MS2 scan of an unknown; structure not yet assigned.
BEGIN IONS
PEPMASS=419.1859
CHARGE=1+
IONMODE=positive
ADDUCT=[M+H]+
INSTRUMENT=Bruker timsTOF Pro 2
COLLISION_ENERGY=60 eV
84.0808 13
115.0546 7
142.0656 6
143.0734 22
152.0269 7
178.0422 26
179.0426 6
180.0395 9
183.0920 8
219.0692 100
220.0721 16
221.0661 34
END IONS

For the [M+H]+ case the neutral comes to 419.1859 - 1.0073 = 418.1786 Da.
Of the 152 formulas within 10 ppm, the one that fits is C21H27ClN4O3 (+3.5 ppm, RDBE 10).
Major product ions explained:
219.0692 C12H12ClN2+, loss of C9H16N2O3
183.0920 C12H11N2+, loss of C9H17ClN2O3
84.0808 C5H10N+, loss of C16H18ClN3O3; tetrahydropyridinium (piperidine type)
Fragment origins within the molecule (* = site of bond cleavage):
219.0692 *Cc1c(C)nn(-c2ccc(Cl)cc2)c1C
183.0920 *Cc1c(C)nn(-c2ccc(*)cc2)c1C
84.0808 *C1CCN(*)CC1
Note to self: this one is CCOC(=O)N1CCC(NC(=O)Cc2c(C)nn(-c3ccc(Cl)cc3)c2C)CC1, C21H27ClN4O3.
